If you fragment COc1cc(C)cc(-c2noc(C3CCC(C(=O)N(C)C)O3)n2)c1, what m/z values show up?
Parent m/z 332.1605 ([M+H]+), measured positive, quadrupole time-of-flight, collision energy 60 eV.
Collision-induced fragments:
Low [0-5%]: 113.084 [C6H11NO+]; 97.030 [C5H5O2+]; 91.055 [C7H7+]; 86.098 [C5H12N+]; 77.039 [C6H5+]; 71.050 [C4H7O+]. Mid [5-30%]: 142.087 [C7H12NO2+]; 121.065 [C8H9O+]; 98.061 [C5H8NO+]; 69.034 [C4H5O+]. High [30-100%]: 114.092 [C6H12NO+]; 72.045 [C3H6NO+].
Collision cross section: 178.6
